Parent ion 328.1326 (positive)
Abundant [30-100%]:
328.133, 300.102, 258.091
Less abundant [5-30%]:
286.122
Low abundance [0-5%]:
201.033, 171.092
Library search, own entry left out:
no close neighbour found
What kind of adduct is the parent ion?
[M+H]+
Formula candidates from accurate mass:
C14H21N3O4S (+0.1 ppm), C12H23F2N3OS2 (+0.8 ppm), C13H23ClFNO5 (+1.4 ppm), C22H17NO2 (-1.9 ppm), C9H16F3N7O3 (-4.1 ppm); 26 CHNOPSFCl formulas within 5 ppm
MolecularFormula:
C14H21N3O4S
Annotation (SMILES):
CCOc1ccncc1S(=O)(=O)N1CCCN(C(C)=O)CC1
Which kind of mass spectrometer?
Orbitrap ID-X
CE:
NCE 20%
